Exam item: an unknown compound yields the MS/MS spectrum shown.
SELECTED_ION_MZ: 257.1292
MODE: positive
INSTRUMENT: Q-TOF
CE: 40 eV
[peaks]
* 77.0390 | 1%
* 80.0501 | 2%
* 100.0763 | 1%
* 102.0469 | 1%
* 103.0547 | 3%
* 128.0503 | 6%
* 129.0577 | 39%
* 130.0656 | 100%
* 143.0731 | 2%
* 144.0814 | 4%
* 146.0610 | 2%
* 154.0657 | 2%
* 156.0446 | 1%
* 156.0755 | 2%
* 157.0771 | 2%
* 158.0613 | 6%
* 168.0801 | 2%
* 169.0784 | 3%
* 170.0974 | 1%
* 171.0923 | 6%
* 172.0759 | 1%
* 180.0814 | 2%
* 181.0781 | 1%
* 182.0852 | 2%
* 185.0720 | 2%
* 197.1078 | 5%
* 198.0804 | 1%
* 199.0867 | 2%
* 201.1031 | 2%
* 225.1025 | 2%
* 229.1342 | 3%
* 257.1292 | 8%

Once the [M+H]+ adduct is accounted for, M = 257.1292 - 1.0073 = 256.1219 Da.
Considering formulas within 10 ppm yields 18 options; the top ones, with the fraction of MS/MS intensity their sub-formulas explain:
C6H18FN6O2P +2.5 ppm, 76%
C15H16N2O2 +2.9 ppm, 90%
C8H13FN8O +8.9 ppm, 84%
Formula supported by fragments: C15H16N2O2, +2.9 ppm, RDBE 9.
Assign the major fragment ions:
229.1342 C14H17N2O+, loss of carbon monoxide (CO)
197.1078 C13H13N2+, loss of C2H4O2
171.0923 C11H11N2+, loss of C4H6O2
158.0613 C10H8NO+, loss of C5H9NO
130.0656 C9H8N+, loss of C6H9NO2
129.0577 C9H7N+, loss of C6H10NO2
128.0503 C9H6N+, loss of C6H11NO2
Which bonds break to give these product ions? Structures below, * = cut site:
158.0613 *C(=O)c1ccnc2ccccc12
130.0656 *c1ccnc2ccccc12
129.0577 *c1ccnc2ccccc12
128.0503 *c1ccnc2ccccc12
Our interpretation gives 4-[(3S)-3-methoxypyrrolidine-1-carbonyl]quinoline (C15H16N2O2): COC1CCN(C(=O)c2ccnc3ccccc23)C1
Stereochemistry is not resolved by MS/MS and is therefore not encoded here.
